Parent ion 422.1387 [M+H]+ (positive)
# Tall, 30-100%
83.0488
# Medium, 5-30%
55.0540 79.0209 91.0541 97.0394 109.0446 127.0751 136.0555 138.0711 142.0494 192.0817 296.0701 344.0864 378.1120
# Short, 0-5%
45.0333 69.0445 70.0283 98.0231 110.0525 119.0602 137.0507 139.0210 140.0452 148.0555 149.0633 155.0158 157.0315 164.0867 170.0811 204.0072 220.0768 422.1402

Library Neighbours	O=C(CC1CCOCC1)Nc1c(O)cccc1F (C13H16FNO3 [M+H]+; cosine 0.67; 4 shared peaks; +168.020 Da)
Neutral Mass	421.1308
Candidate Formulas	C12H23N9O4S2 (0.0 ppm), C17H23ClF3N5S (-0.1 ppm), C15H19F4N7OS (+1.5 ppm), C19H23N3O6S (+1.6 ppm), C22H28ClNOS2 (+3.2 ppm); 92 CHNOPSFCl formulas within 5 ppm
Formula	C19H23N3O6S
Rdbe	10
Groups	amide; sulfone; benzene ring; piperidine
Smiles	Cc1ccc(S(=O)(=O)CCc2noc(C(=O)N3CCC4(CC3)OCCO4)n2)cc1
Name	8-{3-[2-(4-METHYLBENZENESULFONYL)ETHYL]-1,2,4-OXADIAZOLE-5-CARBONYL}-1,4-DIOXA-8-AZASPIRO[4.5]DECANE
Instrument	Orbitrap ID-X, MSn scans merged into one pseudo-MS2
Collision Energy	merged NCE 15/20/30/40/60
